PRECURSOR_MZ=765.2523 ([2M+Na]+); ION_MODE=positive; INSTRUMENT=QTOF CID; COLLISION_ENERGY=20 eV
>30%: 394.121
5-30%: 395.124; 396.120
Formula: C16H22FN3O4S
